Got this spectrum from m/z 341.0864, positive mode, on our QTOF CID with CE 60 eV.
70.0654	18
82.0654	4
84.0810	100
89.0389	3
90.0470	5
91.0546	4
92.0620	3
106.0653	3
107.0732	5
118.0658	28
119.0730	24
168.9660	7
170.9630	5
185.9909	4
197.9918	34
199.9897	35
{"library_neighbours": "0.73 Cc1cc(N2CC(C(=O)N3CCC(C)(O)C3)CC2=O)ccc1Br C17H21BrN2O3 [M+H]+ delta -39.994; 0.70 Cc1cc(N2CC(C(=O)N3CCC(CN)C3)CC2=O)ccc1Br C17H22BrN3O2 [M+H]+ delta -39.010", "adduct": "[M+H]+", "formula": "C15H21BrN2O2", "precursor_ion": "C15H22BrN2O2+", "rdbe": "6", "smiles": "C(CO)CN(CC(=O)Nc1ccc(Br)cc1C)C1CC1"}
